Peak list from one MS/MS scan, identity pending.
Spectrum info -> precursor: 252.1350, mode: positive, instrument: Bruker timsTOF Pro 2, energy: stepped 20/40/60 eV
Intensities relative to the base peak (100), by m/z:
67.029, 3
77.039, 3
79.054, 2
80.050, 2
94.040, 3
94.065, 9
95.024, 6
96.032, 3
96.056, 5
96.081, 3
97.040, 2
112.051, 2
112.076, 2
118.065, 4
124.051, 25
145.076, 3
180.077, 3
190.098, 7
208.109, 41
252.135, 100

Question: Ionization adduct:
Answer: [M+H]+
Question: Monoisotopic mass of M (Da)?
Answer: 251.1270
Question: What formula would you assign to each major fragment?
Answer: 208.109 C10H14N3O2+; 124.051 C5H6N3O+; 94.065 C6H8N+
Question: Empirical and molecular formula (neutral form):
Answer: C12H17N3O3
Question: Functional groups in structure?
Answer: alcohol, aniline nitrogen, pyrrolidine
Question: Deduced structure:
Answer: OCCOc1cncc(N2CC(O)C3(CC3)C2)n1
